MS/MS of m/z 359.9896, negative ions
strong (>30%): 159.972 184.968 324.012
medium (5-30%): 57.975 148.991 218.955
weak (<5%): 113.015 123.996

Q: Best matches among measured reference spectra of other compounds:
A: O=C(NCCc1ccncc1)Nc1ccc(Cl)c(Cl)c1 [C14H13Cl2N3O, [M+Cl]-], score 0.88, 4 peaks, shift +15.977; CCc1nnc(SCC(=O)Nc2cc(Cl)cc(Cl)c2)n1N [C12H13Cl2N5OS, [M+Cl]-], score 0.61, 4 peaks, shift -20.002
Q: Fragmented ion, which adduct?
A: [M+Cl]-
Q: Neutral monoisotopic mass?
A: 325.0207
Q: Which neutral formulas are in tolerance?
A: C9H12FN3O5S2 (-0.1 ppm), C12H9ClFN5OS (+0.5 ppm), C15H10F3NS2 (-1.5 ppm), C14H13Cl2N3S (-1.6 ppm); 41 CHNOPSFCl formulas within 5 ppm
Q: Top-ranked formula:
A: C14H13Cl2N3S
Q: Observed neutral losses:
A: ClH (hydrogen chloride) to 324.012
Q: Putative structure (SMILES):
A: S=C(NCCc1ccccn1)Nc1ccc(Cl)c(Cl)c1
Q: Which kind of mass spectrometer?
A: Orbitrap ID-X, MSn scans merged into one pseudo-MS2
Q: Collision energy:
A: merged NCE 15/20/40/60
